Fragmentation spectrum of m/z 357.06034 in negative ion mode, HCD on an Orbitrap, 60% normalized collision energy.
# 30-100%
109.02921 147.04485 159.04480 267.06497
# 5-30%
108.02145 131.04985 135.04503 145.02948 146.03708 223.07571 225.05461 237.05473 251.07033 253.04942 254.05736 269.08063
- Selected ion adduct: [M-H]-
- Elemental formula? C18H14O8
